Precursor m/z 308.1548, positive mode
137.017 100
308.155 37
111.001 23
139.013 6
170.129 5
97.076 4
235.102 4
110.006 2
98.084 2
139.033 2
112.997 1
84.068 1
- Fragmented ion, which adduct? [M+H]+
- Which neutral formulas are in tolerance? C14H21N5OS (+2.7 ppm), C13H26ClN3OS (-3.2 ppm), C12H23FN3O3P (+4.6 ppm), C16H19F2N3O (-6.8 ppm), C15H22N3O2P (+8.3 ppm); 24 CHNOPSFCl formulas within 10 ppm
- Determine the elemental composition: C14H21N5OS
- Structure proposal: CCNC(=O)CN1CCN(Cc2cn3ccsc3n2)CC1
- MS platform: Bruker timsTOF Pro 2
- Energy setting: 20/40/60 eV combined
- Collision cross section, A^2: 172.9
